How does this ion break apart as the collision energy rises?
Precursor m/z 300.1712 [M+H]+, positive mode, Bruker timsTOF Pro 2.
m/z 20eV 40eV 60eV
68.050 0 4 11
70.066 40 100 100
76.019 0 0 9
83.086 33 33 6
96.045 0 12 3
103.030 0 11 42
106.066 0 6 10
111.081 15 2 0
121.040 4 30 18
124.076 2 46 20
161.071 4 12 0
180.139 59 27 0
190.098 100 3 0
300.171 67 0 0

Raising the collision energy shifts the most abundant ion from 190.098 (C10H12N3O+) to 70.066 (C4H8N+).
Question: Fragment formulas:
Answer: 190.098 C10H12N3O+, 180.139 C11H18NO+, 161.071 C9H9N2O+, 124.076 C7H10NO+, 121.040 C6H5N2O+, 111.081 C7H11O+, 106.066 C7H8N+, 103.030 C6H3N2+
Question: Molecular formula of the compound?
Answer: C17H21N3O2
Question: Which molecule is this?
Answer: 6-{[1-(3,3-dimethylcyclobutanecarbonyl)pyrrolidin-3-yl]oxy}pyridine-3-carbonitrile
Question: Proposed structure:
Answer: CC1(C)CC(C(=O)N2CCC(Oc3ccc(C#N)cn3)C2)C1
